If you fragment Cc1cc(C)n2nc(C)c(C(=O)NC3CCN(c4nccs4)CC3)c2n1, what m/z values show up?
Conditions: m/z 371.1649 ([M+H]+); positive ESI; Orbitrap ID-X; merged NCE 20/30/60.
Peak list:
113.0167 : 2%, 125.0709 : 3%, 133.0759 : 12%, 160.0869 : 8%, 188.0819 : 39%, 206.0924 : 100%, 371.1647 : 6%
